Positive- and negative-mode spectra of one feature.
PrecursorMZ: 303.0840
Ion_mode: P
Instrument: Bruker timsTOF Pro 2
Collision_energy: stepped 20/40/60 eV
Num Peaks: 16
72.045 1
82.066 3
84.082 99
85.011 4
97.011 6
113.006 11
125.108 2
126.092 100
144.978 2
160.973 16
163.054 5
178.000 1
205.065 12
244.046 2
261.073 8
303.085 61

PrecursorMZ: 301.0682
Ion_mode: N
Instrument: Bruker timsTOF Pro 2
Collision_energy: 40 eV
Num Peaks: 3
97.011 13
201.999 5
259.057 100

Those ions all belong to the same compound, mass 302.0767 from 303.0840 as [M+H]+; 302.0755 from 301.0682 as [M-H]-.
What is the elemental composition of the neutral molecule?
C12H18N2O3S2
Annotate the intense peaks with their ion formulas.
from the [M-H]- precursor, 259.057 C10H15N2O2S2-; 201.999 C7H8NO2S2-; 97.011 C5H5S-
Top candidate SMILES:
CC(=O)N1CCC(NS(=O)(=O)c2ccc(C)s2)CC1
